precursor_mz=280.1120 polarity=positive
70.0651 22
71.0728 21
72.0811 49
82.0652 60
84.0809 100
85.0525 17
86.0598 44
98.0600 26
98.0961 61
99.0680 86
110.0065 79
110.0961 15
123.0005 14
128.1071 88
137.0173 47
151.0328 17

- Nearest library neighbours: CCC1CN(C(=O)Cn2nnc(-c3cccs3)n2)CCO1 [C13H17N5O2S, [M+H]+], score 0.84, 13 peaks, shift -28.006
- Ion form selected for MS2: [M+H]+
- Formulas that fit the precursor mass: C21H13N (-0.3 ppm), C13H17N3O2S (+2.1 ppm), C10H15F6NO (-3.8 ppm); 23 CHNOPSFCl formulas within 10 ppm
- Which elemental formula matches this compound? C13H17N3O2S
- MS2 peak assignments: 128.1071 C7H14NO+, 99.0680 C5H9NO+, 84.0809 C5H10N+
- Annotated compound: N-(3-cyanothiophen-2-yl)-2-(2-ethylmorpholin-4-yl)acetamide
- Top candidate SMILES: CCC1CN(CC(=O)Nc2sccc2C#N)CCO1
- Instrument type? Bruker timsTOF Pro 2
- Which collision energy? 60 eV
- CCS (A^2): 164.7
